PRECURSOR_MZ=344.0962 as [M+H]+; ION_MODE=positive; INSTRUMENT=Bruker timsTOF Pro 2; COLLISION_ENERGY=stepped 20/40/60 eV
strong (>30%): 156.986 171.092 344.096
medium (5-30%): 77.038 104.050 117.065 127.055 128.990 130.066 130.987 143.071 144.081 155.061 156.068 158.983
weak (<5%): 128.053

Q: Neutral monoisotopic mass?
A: 343.0888
Q: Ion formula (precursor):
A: C18H16ClFN3O+
Q: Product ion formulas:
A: 156.986 C7H3ClFO+, 128.990 C6H3ClF+, 77.038 C6H5+
Q: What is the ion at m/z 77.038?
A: C6H5+
Q: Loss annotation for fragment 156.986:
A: C11H13N3
Q: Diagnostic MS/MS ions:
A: 77.038 = phenyl
Q: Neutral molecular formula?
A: C18H15ClFN3O
Q: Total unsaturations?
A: 12
Q: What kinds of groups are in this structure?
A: amide, benzene ring, pyrazole, aryl fluoride, aryl chloride
Q: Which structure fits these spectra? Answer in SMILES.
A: O=C(NCCc1cnn(-c2ccccc2)c1)c1cc(Cl)ccc1F
